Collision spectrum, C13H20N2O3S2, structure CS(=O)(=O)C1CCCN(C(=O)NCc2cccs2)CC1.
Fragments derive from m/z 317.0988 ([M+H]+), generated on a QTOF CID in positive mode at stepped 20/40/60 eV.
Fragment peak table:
Mass      Height    annotation
79.055    7         C6H7+
81.070    14        C6H9+
97.011    96        C5H5S+
98.097    13        C6H12N+
106.065   2         C7H8N+
114.056   16
124.076   13        C7H10NO+
142.087   17
178.090   14        C7H16NO2S+
204.069   100       C8H14NO3S+
233.096   21        C9H17N2O3S+
317.099   5         C13H21N2O3S2+
CCS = 167.1
